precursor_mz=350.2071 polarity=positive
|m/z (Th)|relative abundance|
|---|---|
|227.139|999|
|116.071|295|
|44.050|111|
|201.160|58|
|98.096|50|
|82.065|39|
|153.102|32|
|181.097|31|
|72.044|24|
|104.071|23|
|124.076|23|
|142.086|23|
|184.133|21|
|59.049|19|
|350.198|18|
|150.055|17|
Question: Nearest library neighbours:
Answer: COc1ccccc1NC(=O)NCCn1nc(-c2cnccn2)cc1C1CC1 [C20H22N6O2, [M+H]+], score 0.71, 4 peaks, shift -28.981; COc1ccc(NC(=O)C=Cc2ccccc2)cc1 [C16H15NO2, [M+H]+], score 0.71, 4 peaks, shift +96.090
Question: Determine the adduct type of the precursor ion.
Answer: [M+H]+
Question: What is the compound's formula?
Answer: C18H27N3O4
Question: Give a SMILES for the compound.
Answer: C1CN(C(=O)Nc2ccccc2OC)CCC1CNC(=O)COCC
Question: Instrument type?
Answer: Orbitrap ID-X
Question: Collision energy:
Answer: 30% (normalized)
